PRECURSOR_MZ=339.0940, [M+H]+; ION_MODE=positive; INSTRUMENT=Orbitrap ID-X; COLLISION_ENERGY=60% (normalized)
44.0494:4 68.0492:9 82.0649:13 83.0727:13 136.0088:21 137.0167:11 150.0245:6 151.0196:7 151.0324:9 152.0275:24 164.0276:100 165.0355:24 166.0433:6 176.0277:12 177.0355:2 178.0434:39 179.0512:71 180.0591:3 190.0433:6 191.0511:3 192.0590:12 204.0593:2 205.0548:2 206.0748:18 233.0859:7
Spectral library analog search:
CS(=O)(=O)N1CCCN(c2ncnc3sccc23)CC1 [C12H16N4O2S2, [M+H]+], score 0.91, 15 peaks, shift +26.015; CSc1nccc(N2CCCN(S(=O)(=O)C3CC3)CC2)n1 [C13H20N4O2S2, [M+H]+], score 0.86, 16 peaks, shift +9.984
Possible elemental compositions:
C14H18N4O2S2 (-1.2 ppm), C12H22Cl2F2O4 (+1.2 ppm), C11H22ClF2O5P (+1.7 ppm), C16H16ClF5 (+1.9 ppm), C16H19ClN2O2S (+3.4 ppm); 51 CHNOPSFCl formulas within 5 ppm
Provide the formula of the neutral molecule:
C14H18N4O2S2
Proposed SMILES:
O=S(=O)(C1CC1)N1CCCN(c2ncnc3sccc23)CC1
